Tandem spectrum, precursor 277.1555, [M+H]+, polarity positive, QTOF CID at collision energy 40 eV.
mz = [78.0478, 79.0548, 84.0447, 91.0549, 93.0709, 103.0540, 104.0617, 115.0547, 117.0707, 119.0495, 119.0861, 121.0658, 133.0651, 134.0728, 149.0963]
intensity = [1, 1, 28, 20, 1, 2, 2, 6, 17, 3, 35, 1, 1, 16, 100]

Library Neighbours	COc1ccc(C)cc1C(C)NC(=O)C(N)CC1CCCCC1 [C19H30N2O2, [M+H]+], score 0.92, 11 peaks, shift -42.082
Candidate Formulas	C15H20N2O3 (+3.0 ppm), C13H22F2N2S (+3.8 ppm), C10H21ClN6O (+6.1 ppm); 14 CHNOPSFCl formulas within 10 ppm
Formula	C15H20N2O3
Smiles	COc1cc(CCNC(=O)C2CCC(=O)N2)ccc1C
